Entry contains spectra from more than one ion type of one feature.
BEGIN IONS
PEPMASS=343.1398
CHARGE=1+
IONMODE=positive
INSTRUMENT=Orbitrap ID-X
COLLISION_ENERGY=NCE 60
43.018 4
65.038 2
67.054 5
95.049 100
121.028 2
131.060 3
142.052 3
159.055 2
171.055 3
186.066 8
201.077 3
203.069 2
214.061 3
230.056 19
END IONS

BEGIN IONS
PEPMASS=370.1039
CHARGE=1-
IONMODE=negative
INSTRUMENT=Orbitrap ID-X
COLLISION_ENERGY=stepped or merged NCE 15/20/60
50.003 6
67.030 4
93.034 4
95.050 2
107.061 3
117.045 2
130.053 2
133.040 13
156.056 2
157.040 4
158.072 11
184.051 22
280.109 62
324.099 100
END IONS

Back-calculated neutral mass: 325.1060 from 343.1398 as [M+NH4]+; 325.1057 from 370.1039 as [M+HCOO]-.
FORMULA	C17H15N3O4
FRAGMENTS	from the [M+NH4]+ precursor, 230.056 C11H8N3O3+; 186.066 C10H8N3O+; 95.049 C6H7O+; 67.054 C5H7+; 43.018 C2H3O+
SMILES	Cc1ccc(CC(=O)Nc2cccc(-n3ccc(C(=O)O)n3)c2)o1
